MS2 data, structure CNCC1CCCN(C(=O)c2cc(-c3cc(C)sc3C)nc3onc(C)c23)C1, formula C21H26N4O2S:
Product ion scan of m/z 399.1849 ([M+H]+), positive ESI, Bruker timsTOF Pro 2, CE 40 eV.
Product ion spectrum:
S [> 30 %]	273.070 [C14H13N2O2S+] / 271.054 [C14H11N2O2S+]
M [5–30 %]	399.185 [C21H27N4O2S+] / 356.142 [C19H22N3O2S+] / 312.083 / 288.081 [C14H14N3O2S+] / 283.054 [C15H11N2O2S+] / 275.070 / 245.070 / 244.057 / 243.059 [C13H11N2OS+] / 228.047 [C13H10NOS+] / 202.033 / 161.035 [C8H5N2O2+] / 112.112 [C7H14N+] / 110.097 [C7H12N+] / 106.029 / 96.081 [C6H10N+]
W [≤ 5 %]	313.096 / 259.054
